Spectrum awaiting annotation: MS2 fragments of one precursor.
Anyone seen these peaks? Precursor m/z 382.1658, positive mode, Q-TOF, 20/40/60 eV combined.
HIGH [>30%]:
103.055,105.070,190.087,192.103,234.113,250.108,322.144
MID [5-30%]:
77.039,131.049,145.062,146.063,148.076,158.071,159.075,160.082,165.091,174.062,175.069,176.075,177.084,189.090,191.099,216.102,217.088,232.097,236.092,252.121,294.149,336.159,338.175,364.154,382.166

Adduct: [M+H]+
Neutral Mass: 381.1576
Precursor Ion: C22H24NO5+
Fragments: 322.144 C20H20NO3+; 250.108 C13H16NO4+; 234.113 C13H16NO3+; 192.103 C11H14NO2+; 103.055 C8H7+
Neutral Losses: C2H4O2 (acetic acid) to 322.144
Diagnostic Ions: 77.039 = phenyl
Formula: C22H23NO5
Rdbe: 12
Groups: carboxylic acid; amide; methoxy; benzene ring
Smiles: C(C(=O)O)C1c2cc(OC)c(OC)cc2CCN1C(=O)C1Cc2ccccc21
